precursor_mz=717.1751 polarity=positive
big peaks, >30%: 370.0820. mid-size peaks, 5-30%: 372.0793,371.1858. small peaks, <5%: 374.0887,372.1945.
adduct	[2M+Na]+
formula	C18H18ClNO4
instrument	Bruker timsTOF Pro 2
collision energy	40 eV
ccs	268.2
